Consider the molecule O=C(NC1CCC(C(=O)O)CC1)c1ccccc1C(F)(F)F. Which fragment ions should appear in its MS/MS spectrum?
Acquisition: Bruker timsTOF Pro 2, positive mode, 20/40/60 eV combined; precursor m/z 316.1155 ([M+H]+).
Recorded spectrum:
productMz = np.array([173.022,145.027,130.029,298.105,316.115,170.042,81.071,102.034,150.036])
intensity = np.array([1.00,0.38,0.12,0.07,0.06,0.06,0.05,0.04,0.03])
ann = ["C8H4F3O+","C7H4F3+","C8H4NO+","C15H15F3NO2+","C15H17F3NO3+","","C6H9+","C7H4N+",""]
